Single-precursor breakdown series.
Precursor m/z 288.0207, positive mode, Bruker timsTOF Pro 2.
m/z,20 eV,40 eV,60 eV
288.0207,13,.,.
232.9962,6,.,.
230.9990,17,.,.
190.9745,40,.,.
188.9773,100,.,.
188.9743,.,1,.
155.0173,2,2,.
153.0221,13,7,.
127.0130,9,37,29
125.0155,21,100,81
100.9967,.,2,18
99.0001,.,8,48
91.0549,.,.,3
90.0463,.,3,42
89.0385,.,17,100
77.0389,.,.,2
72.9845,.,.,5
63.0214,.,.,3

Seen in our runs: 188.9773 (C7H6ClO2S+) tops the low-energy scan, 89.0385 (C7H5+) tops the high-energy scan.
ADDUCT: [M+H]+
FRAGMENTS: 188.9773 C7H6ClO2S+; 125.0155 C7H6Cl+; 90.0463 C7H6+; 89.0385 C7H5+
FORMULA: C10H10ClN3O3S
SMILES: O=S(=O)(Nc1nonc1C)c1cc(C)ccc1Cl
